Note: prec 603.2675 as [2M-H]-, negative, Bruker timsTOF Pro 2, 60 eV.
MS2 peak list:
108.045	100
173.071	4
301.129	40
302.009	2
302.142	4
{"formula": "C15H18N4O3", "rdbe": "9", "groups": "amide; pyridine; pyrazole", "smiles": "Cc1nc(O)ccc1C(=O)NC1CCOC1c1cnn(C)c1", "name": "6-hydroxy-2-methyl-N-[(2R,3S)-2-(1-methyl-1H-pyrazol-4-yl)oxolan-3-yl]pyridine-3-carboxamide"}
